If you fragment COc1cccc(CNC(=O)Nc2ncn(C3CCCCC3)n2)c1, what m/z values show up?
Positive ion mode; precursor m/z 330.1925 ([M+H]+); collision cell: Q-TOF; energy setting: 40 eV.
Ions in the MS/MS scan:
77.0388	4	C6H5+
85.0510	6	C2H5N4+
91.0549	14	C7H7+
111.0308	3	C3H3N4O+
121.0656	100	C8H9O+
Collision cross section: 186.7
